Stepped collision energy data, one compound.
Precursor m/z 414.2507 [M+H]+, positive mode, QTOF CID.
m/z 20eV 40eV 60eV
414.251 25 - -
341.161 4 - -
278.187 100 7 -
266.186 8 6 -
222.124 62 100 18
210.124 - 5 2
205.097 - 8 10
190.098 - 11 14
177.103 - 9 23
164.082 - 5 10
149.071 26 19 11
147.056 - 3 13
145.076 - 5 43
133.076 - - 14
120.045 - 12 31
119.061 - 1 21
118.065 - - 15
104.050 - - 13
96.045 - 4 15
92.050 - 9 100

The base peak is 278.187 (C15H24N3O2+) when the collision energy is low and 92.050 (C6H6N+) when it is high.
Fragments: 278.187 C15H24N3O2+, 222.124 C11H16N3O2+, 190.098 C10H12N3O+, 177.103 C10H13N2O+, 164.082 C8H10N3O+, 149.071 C8H9N2O+, 147.056 C8H7N2O+, 145.076 C9H9N2+
Formula: C22H31N5O3
Smiles: COCCn1cc(C2C(CNC(=O)c3cccc(C)n3)CC(=O)N2C(C)(C)C)cn1
